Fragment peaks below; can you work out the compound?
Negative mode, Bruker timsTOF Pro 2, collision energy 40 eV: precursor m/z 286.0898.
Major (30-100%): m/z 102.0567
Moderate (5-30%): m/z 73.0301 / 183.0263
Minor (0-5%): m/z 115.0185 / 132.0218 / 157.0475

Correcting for [M-H]-, the parent compound comes out at 286.0898 + 1.0073 = 287.0971 Da.
Of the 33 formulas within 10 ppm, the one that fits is C13H15F2NO4 (+0.6 ppm, RDBE 6).
Breaking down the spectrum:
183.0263 C9H5F2O2-, loss of C4H9NO2
157.0475 C8H7F2O-, loss of C5H7NO3
132.0218 C8H4O2-, loss of C5H10F2NO2
102.0567 C4H8NO2-, loss of C9H6F2O2
73.0301 C3H5O2-, loss of C10H9F2NO2
Suggested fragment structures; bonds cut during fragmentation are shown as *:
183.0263 *C(=O)Cc1ccc(OC(F)F)cc1
157.0475 *Cc1ccc(OC(F)F)cc1
132.0218 *Oc1ccc(CC(*)=O)cc1
102.0567 *NCC(C)C(=O)O
The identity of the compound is CC(CNC(=O)Cc1ccc(OC(F)F)cc1)C(=O)O, formula C13H15F2NO4.
Stereochemistry: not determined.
